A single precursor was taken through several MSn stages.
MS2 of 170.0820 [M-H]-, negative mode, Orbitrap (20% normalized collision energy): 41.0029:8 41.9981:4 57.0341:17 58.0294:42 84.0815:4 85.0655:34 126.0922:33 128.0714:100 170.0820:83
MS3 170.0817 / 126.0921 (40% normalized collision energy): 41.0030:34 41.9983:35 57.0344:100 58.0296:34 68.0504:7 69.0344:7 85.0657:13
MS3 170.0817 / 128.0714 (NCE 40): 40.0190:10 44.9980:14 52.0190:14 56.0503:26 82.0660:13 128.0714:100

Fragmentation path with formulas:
C8H12NO3-, minus CO2 gives C7H12NO-
C8H12NO3-, minus C2H2O gives C6H10NO2-
{"formula": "C8H13NO3", "class": "Organic acids and derivatives / Carboxylic acids and derivatives", "smiles": "O=C(O)C(C)(NC(C)=O)C1CC1"}
